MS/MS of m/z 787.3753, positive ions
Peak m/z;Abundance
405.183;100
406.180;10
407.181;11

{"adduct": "[2M+Na]+", "neutral_mass": "382.1926", "formula": "C19H30N2O4S", "precursor_ion": "C38H60N4NaO8S2+", "instrument": "Bruker timsTOF Pro 2", "collision_energy": "40 eV", "ccs": "287.0"}
